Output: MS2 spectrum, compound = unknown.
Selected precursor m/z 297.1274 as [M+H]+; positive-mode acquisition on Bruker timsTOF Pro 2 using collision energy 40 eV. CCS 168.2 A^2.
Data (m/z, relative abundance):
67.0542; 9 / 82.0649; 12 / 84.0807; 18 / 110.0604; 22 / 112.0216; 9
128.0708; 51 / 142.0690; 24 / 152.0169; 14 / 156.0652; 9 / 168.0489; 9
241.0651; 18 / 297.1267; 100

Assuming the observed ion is [M+H]+, M is 297.1274 - 1.0073 = 296.1201 Da.
32 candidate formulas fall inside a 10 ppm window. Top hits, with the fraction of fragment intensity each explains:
C14H20N2O3S +2.2 ppm, 100%
C8H21N6O2PS +5.7 ppm, 93%
C11H18F2N2O5 +5.9 ppm, 83%
Result: C14H20N2O3S explains the most MS/MS signal at +2.2 ppm, RDBE 6.
What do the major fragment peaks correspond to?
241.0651 C10H13N2O3S+, loss of butene (C4H8)
142.0690 C7H12NS+, loss of C7H9NO3
128.0708 C6H10NO2+, loss of C8H11NOS
110.0604 C6H8NO+, loss of C8H13NO2S
84.0807 C5H10N+, loss of C9H11NO3S; tetrahydropyridinium (piperidine type)
Hit: 1-(4-tert-butyl-1,3-thiazole-5-carbonyl)piperidine-4-carboxylic acid, C14H20N2O3S, n1csc(C(=O)N2CCC(C(=O)O)CC2)c1C(C)(C)C
